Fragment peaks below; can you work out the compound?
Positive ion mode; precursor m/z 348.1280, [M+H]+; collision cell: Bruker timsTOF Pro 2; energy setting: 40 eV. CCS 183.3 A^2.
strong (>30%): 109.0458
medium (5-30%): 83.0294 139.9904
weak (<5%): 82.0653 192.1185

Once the [M+H]+ adduct is accounted for, M = 348.1280 - 1.0073 = 347.1207 Da.
Tolerance 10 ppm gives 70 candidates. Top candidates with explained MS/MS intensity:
C13H16F3N5O3 +0.6 ppm, 100%
C11H18F5N5S +1.2 ppm, 100%
C18H19ClFN3O +1.9 ppm, 100%
C10H17F4N5O4 -2.7 ppm, 100%
Fragment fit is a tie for C18H19ClFN3O and C13H16F3N5O3. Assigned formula C18H19ClFN3O (+1.9 ppm, RDBE 10).
Fragment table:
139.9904 C6H3ClNO+, loss of C12H17FN2
109.0458 C7H6F+, loss of C11H14ClN3O; fluorobenzyl
82.0653 C5H8N+, loss of C13H12ClFN2O
Cleaved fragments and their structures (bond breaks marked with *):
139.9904 *C(=O)c1cnccc1Cl
109.0458 *Cc1ccccc1F
82.0653 *C1CCN(*)CC1
The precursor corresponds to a C18H19ClFN3O species with structure O=C(NC1CCN(Cc2ccccc2F)CC1)c1cnccc1Cl.
